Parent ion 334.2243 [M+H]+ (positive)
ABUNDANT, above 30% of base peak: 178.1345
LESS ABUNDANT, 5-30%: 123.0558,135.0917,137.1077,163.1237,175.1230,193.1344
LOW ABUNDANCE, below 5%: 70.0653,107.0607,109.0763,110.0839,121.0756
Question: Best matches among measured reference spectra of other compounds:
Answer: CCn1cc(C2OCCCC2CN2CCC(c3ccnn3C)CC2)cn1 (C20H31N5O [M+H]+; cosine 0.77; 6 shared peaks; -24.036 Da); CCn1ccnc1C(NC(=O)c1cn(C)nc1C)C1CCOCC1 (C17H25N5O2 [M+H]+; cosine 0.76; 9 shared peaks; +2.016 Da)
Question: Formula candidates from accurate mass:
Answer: C17H27N5O2 (+1.6 ppm), C14H28FN5O3 (-1.8 ppm), C15H26F3N5 (+9.0 ppm); 13 CHNOPSFCl formulas within 10 ppm
Question: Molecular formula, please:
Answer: C17H27N5O2
Question: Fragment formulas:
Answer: 178.1345 C10H16N3+; 163.1237 C10H15N2+; 123.0558 C6H7N2O+
Question: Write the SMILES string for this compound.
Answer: Cn1nccc1C1CCN(CC(=O)N2CCCC(C(N)=O)C2)CC1
Question: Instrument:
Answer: Bruker timsTOF Pro 2
Question: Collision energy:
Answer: 40 eV
Question: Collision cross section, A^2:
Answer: 185.4
